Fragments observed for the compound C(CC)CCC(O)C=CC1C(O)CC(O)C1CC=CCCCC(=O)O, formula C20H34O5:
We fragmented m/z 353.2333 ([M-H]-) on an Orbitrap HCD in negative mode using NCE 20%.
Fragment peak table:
353.2321; 100 <C20H33O5-> / 335.2218; 6 <C20H31O4-> / 317.2111; 3 <C20H29O3-> / 309.2061; 16 <C18H29O4-> / 291.1955; 3 <C18H27O3->
